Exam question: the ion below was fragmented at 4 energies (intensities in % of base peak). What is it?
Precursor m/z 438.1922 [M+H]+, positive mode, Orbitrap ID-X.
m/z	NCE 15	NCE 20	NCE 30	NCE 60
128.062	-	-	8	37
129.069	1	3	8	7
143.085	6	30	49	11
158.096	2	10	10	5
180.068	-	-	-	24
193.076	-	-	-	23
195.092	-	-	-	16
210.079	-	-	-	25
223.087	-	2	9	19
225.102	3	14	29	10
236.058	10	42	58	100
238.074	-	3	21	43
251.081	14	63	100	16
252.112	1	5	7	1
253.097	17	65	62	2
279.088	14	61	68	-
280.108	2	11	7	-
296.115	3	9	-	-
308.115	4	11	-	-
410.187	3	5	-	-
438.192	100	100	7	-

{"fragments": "308.115 C16H14N5O2+, 279.088 C15H11N4O2+, 158.096 C11H12N+, 143.085 C11H11+, 128.062 C10H8+", "formula": "C26H23N5O2", "smiles": "COc1ccccc1-n1nnc(C(=O)N2CC=C(c3ccccc3)CC2)c1-c1ccccn1"}
